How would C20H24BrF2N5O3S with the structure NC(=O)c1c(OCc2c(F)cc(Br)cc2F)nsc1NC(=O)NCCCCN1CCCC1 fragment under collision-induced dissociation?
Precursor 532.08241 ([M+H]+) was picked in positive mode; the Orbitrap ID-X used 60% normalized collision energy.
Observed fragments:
abundant (over 30%): 72.08070; 84.08073; 98.06000; 126.12769; 169.13371; 204.94620
less abundant (5 to 30%): 55.05424
low abundance (up to 5%): 70.06506; 143.15433
